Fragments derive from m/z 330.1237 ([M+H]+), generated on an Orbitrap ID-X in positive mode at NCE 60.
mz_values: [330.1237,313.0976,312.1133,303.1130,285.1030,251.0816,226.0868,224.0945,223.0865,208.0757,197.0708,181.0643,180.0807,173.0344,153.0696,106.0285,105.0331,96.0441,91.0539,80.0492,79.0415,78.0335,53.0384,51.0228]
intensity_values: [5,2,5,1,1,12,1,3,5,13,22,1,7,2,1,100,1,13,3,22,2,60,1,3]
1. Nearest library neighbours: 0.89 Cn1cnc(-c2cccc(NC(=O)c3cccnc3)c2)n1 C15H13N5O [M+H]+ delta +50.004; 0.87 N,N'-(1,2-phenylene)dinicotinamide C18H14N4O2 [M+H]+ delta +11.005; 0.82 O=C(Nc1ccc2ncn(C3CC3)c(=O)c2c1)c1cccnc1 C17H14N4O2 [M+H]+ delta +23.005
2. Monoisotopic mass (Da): 329.1164
3. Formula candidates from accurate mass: C20H15N3O2 (0.0 ppm), C10H21FN3O6P (+3.7 ppm), C9H18ClF2N7O2 (-4.4 ppm); 28 CHNOPSFCl formulas within 5 ppm
4. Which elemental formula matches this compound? C20H15N3O2
5. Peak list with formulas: 312.1133 C20H14N3O+; 251.0816 C15H11N2O2+; 208.0757 C14H10NO+; 197.0708 C12H9N2O+; 180.0807 C13H10N+; 106.0285 C6H4NO+; 80.0492 C5H6N+; 78.0335 C5H4N+
6. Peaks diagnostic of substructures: 91.0539 = benzyl/tropylium
7. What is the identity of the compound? N-[4-(1-oxo-1,3-dihydro-2H-isoindol-2-yl)phenyl]nicotinamide
8. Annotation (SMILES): O=C(Nc1ccc(N2Cc3ccccc3C2=O)cc1)c1cccnc1
